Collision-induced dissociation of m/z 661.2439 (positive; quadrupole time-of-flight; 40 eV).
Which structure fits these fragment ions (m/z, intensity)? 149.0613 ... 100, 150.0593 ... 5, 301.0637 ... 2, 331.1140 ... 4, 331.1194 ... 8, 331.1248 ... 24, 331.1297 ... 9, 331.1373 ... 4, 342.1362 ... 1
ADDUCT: [2M+H]+
FORMULA: C15H17F3N2O3
RDBE: 7
GROUPS: amide; methoxy; benzene ring; pyrrolidine; trifluoromethyl
SMILES: COc1cc(C(=O)N2CC(C(N)=O)C(C(F)(F)F)C2)ccc1C
NAME: (3S,4S)-1-(3-methoxy-4-methylbenzoyl)-4-(trifluoromethyl)pyrrolidine-3-carboxamide
